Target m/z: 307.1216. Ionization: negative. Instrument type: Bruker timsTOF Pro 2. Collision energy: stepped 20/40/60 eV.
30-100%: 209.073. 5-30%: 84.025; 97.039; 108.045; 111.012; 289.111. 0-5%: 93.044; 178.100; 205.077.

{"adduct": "[M-H]-", "neutral_losses": "H2O (water) to 289.111", "formula": "C14H17FN4O3", "smiles": "Cc1noc(CC2(O)CCCN(C(=O)c3cc(F)c[nH]3)C2)n1"}
